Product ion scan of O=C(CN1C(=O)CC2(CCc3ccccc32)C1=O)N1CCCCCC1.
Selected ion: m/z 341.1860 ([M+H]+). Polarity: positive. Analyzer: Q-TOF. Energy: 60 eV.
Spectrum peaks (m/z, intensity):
129.070:100 | 128.063:56 | 157.065:30 | 143.086:21 | 100.113:16 | 127.055:16 | 115.055:4 | 141.071:4 | 98.097:2
CCS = 179.4
